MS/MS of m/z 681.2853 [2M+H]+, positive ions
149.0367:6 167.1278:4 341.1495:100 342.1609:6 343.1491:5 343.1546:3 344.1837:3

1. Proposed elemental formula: C17H19F3N2O2
2. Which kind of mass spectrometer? Bruker timsTOF Pro 2
3. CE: 20/40/60 eV combined
